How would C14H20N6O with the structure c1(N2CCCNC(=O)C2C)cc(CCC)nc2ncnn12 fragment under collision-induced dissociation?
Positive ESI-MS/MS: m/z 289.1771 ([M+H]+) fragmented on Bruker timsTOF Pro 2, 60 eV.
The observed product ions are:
84.081 20 C5H10N+
95.036 100
109.051 44
121.052 14 C5H5N4+
135.067 12 C6H7N4+
137.082 98
149.070 99
161.070 39
162.079 25 C7H8N5+
178.109 23 C8H12N5+
190.110 56 C9H12N5+
204.125 27 C10H14N5+
CCS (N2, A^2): 166.3
